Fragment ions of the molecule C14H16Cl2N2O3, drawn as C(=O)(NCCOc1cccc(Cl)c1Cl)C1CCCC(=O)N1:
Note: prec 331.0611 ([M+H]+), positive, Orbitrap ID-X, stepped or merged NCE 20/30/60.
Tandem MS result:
98.0597 | 100 = C5H8NO+
206.0134 | 66 = C8H10Cl2NO+
55.0176 | 49 = C3H3O+
331.0607 | 22 = C14H17Cl2N2O3+
70.0648 | 20 = C4H8N+
72.0441 | 20 = C3H6NO+
44.0493 | 17 = C2H6N+
169.0971 | 11 = C8H13N2O2+
55.0540 | 5 = C4H7+
